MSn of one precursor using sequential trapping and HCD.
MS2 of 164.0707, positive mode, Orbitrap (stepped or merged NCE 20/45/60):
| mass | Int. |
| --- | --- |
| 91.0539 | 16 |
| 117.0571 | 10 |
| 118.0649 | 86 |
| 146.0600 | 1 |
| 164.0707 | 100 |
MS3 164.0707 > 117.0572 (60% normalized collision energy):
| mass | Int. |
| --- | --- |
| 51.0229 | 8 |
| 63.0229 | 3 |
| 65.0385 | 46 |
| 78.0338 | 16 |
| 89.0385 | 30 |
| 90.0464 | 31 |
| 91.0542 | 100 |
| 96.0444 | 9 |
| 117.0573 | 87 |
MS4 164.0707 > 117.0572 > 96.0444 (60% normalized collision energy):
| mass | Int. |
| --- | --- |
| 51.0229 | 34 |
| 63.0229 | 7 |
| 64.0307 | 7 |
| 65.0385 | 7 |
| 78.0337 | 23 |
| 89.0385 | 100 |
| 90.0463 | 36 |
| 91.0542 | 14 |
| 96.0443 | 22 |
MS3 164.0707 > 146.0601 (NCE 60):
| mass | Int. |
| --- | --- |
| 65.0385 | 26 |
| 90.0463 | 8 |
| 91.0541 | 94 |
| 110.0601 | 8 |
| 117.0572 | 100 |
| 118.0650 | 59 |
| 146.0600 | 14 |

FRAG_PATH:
C9H10NO2+ -(CH3O2)-> C8H7N+
C9H10NO2+ -(H2O)-> C9H8NO+
Name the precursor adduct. [M+H]+
Assigned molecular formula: C9H9NO2
Inferred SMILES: O=C(O)C1Cc2cccnc2C1
